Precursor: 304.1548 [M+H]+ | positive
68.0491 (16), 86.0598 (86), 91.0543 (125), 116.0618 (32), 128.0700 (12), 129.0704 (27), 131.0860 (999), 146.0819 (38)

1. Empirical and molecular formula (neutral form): C17H21NO4
2. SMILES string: COC(=O)C1(NC(=O)C2CCCc3ccccc32)CC(O)C1
3. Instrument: Bruker timsTOF Pro 2
4. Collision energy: 40 eV
5. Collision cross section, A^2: 168.4
